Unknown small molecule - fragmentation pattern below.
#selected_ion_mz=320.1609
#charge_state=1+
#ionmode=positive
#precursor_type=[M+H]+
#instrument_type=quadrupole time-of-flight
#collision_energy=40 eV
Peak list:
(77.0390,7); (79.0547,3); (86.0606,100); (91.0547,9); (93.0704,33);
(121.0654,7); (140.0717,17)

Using [M+H]+, the arithmetic 320.1609 - 1.0073 gives 319.1536 Da for M.
Mass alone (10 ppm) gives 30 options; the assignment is C16H21N3O4, error +1.3 ppm, RDBE 8.
What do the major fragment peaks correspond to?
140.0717 C7H10NO2+, loss of C9H12N2O2
121.0654 C8H9O+, loss of C8H13N3O3
93.0704 C7H9+, loss of C9H13N3O4
91.0547 C7H7+, loss of C9H15N3O4
86.0606 C4H8NO+, loss of C12H14N2O3
77.0390 C6H5+, loss of C10H17N3O4
We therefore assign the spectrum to COCc1nc(C2COCCN2C(=O)C2CC3C=CC2C3)no1, a compound of formula C16H21N3O4.
